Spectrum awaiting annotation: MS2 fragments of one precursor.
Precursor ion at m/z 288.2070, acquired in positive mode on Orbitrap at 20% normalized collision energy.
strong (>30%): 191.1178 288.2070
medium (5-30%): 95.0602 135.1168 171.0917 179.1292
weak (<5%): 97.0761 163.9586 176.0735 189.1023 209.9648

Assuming [M+H]+, subtracting the adduct gives 288.2070 - 1.0073 = 287.1997 Da for the neutral.
We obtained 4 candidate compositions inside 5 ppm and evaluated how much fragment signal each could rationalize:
C17H25N3O -0.1 ppm, 79%
C7H23F2N9O +1.3 ppm, 32%
C14H26FN3O2 -4.1 ppm, 21%
Formula C17H25N3O matches the most product ion signal (-0.1 ppm, 7 rings plus double bonds).
What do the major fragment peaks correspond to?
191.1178 C11H15N2O+, loss of C6H11N
171.0917 C11H11N2+, loss of C6H15NO
135.1168 C10H15+, loss of C7H11N3O
95.0602 C5H7N2+, loss of C12H19NO
Each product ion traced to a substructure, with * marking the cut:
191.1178 *Cc1cccnc1N1CC(O)CC1C*
What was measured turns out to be OC1CC2CN(CC3CCCC3)Cc3cccnc3N2C1, i.e. C17H25N3O.
